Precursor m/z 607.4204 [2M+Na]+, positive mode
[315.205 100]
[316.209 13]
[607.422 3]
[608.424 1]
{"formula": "C17H28N2O2", "precursor_ion": "C34H56N4NaO4+", "fragments": "315.205 C17H28N2NaO2+", "instrument": "Bruker timsTOF Pro 2", "collision_energy": "20 eV", "ccs": "249.9"}
